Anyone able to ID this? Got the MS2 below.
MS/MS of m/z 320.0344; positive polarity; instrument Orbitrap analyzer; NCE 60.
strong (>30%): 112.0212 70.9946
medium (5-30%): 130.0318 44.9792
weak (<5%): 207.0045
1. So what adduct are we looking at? [M+H]+
2. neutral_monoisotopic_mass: 319.0272
3. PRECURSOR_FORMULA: C14H14N3S3+
4. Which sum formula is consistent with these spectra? C14H13N3S3
5. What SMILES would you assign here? Cc1nc(CSc2ncnc3sc4c(c23)CCC4)cs1
